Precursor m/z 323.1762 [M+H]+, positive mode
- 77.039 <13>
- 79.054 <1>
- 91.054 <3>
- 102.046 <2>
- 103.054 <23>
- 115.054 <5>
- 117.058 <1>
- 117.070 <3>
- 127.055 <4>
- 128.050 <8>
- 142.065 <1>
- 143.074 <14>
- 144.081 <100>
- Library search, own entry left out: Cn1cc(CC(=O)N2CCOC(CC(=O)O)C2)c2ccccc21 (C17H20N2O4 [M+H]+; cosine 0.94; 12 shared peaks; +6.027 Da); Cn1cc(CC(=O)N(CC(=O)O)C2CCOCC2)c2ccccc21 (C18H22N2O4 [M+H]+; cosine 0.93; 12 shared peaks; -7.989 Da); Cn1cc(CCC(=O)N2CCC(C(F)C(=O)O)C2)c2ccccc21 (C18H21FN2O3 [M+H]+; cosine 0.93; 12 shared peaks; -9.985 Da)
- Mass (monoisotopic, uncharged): 322.1681
- Molecular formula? C20H22N2O2
- Which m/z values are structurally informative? 91.054 = benzyl/tropylium, 77.039 = phenyl
- Proposed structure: Cn1cc(CCC(=O)NC(CO)c2ccccc2)c2ccccc21
- Instrument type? Bruker timsTOF Pro 2
- CE: 60 eV
- CCS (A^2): 170.3
